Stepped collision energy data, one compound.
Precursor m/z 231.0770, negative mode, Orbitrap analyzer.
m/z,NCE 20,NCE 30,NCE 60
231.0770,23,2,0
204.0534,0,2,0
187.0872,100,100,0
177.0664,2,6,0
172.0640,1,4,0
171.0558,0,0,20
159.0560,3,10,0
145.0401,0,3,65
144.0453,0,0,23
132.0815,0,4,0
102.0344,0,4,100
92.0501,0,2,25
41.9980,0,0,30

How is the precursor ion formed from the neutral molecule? [M-H]-. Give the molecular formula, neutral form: C12H12N2O3. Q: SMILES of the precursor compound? Cn1c(CCC(=O)O)nc2ccccc2c1=O.
